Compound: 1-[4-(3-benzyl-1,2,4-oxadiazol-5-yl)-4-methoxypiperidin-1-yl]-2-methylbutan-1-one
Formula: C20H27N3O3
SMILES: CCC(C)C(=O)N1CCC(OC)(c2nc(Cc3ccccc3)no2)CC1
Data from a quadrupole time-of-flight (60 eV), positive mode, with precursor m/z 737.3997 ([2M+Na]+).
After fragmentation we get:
380.1948:100[C20H27N3NaO3+] 159.1177:19 220.1104:4 220.1058:4[C9H15N3NaO2+] 117.0727:2
